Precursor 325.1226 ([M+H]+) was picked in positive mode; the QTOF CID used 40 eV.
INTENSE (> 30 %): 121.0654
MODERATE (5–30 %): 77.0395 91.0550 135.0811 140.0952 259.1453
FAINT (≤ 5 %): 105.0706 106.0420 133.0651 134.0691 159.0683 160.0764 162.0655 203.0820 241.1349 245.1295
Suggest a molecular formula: C15H20N2O4S. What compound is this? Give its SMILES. COc1cccc(CS(=O)(=O)Cc2nnc(C(C)(C)C)o2)c1.
